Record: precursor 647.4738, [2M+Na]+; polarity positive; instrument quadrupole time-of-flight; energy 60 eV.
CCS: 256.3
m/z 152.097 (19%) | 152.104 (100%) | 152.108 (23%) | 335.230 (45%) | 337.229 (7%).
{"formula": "C17H32N2O3", "fragments": "335.230 C17H32N2NaO3+; 152.108 C9H14NO+; 152.104 C7H15NNaO+", "name": "2-ethyl-2-(hydroxymethyl)-N-[4-(propan-2-yloxy)cyclohexyl]pyrrolidine-1-carboxamide", "smiles": "CCC1(CO)CCCN1C(=O)NC1CCC(OC(C)C)CC1"}
